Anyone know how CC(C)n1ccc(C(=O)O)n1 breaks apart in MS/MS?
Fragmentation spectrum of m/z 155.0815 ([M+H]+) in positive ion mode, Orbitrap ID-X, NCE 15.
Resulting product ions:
mass/charge        RelativeIntensity  ion
95.024             205                C4H3N2O+
113.034            68                 C4H5N2O2+
137.071            486                C7H9N2O+
155.081            1000               C7H11N2O2+
